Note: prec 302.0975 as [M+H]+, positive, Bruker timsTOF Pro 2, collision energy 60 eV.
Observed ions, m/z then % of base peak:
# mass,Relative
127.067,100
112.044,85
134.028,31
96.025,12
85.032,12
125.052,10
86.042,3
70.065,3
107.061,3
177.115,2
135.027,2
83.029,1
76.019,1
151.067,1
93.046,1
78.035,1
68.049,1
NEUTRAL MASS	301.0896
PRECURSOR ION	C12H17FN3O3S+
FORMULA	C12H16FN3O3S
RDBE	6
SMILES	CN(C(=O)CCN1CCCS1(=O)=O)c1ncccc1F
